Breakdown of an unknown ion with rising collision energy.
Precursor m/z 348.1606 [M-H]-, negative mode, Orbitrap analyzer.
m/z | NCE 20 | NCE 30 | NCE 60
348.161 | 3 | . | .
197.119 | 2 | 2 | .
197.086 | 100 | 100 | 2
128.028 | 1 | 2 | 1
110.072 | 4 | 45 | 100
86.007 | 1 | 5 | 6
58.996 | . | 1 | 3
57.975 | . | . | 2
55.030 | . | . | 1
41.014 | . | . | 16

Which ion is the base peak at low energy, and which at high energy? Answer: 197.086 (C8H13N4S-) and 110.072 (C5H8N3-), respectively.
What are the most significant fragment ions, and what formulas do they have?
197.086 C8H13N4S-; 110.072 C5H8N3-; 41.014 CHN2-
Give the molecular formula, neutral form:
C15H23N7OS
Structural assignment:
CCc1nsc(N2CCN(C(=O)Nc3cn(C)nc3CC)CC2)n1
